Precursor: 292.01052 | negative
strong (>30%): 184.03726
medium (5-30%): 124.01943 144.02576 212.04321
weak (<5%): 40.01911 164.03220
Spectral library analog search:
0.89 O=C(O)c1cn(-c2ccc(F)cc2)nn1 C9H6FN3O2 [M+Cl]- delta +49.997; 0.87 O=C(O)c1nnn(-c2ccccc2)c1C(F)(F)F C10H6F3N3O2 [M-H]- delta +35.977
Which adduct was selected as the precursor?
[M+Cl]-
Formulas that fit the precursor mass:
C10H6F3N3O2 (-0.4 ppm), C12H10ClF2NO (-3.0 ppm), C6H16N3O2PS2 (-4.0 ppm); 17 CHNOPSFCl formulas within 5 ppm
Formula:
C10H6F3N3O2
Major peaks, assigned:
212.04321 C9H5F3N3-
Which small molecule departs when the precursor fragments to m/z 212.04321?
CHClO2
Structure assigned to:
1-[3-(trifluoromethyl)phenyl]-1H-1,2,3-triazole-4-carboxylic acid
Proposed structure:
O=C(O)c1cn(-c2cccc(C(F)(F)F)c2)nn1
Instrument:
Orbitrap ID-X
Energy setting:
NCE 15/20/60 merged
